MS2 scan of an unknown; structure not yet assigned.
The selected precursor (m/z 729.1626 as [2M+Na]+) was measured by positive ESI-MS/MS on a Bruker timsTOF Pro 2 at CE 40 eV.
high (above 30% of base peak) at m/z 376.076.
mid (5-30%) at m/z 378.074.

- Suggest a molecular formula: C15H19N3O3S2
- Write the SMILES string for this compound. CC(C)c1nnc(NS(=O)(=O)c2cccc3c2OC(C)(C)C3)s1
